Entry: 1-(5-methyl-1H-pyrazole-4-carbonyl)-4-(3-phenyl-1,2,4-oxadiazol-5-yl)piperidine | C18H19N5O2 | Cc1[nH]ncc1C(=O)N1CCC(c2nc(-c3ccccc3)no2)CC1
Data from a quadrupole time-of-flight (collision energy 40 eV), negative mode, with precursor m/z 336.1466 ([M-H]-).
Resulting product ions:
117.046:100 C7H5N2-
136.052:18 C6H6N3O-
150.068:7 C7H8N3O-
190.100:19 C10H12N3O-
217.109:36
218.094:83
228.115:29 C13H14N3O-
336.148:59 C18H18N5O2-
